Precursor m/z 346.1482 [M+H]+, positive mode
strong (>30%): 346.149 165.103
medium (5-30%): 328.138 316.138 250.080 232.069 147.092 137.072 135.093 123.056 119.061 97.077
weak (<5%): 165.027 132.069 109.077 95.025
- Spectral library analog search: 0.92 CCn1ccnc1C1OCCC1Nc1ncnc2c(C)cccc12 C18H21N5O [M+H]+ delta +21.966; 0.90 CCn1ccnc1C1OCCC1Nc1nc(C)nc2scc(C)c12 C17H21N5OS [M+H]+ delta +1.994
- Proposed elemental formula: C17H17F2N5O
- Fragmentation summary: 328.138 C17H16F2N5+; 316.138 C16H16F2N5+; 250.080 C12H10F2N3O+; 232.069 C12H8F2N3+; 165.103 C9H13N2O+; 137.072 C7H9N2O+; 123.056 C6H7N2O+; 97.077 C5H9N2+
- Functional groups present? benzene ring; imidazole; pyrimidine; aryl fluoride
- Structure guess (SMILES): CCn1ccnc1C1OCCC1Nc1ncnc2cc(F)c(F)cc12
- Identify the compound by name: N-[(2S,3S)-2-(1-ethyl-1H-imidazol-2-yl)oxolan-3-yl]-6,7-difluoroquinazolin-4-amine
- Instrument: Bruker timsTOF Pro 2
- Collision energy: stepped 20/40/60 eV
- Collision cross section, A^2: 177.3
